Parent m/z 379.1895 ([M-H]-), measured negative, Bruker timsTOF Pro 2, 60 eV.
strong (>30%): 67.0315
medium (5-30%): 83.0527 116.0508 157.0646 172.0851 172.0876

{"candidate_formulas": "C22H27F3O2 (+1.2 ppm), C20H24N6O2 (+1.8 ppm), C12H28F4N6OS (-3.6 ppm), C17H30F2N2O3S (+5.9 ppm), C19H31ClF2O3 (+10.0 ppm); 63 CHNOPSFCl formulas within 10 ppm", "formula": "C20H24N6O2", "precursor_ion": "C20H23N6O2-", "fragments": "172.0876 C10H10N3-; 116.0508 C8H6N-; 67.0315 C3H3N2-", "smiles": "CN(C)c1ncnc2cc(C(=O)NC3CC(Cn4cccn4)CC3O)ccc12"}
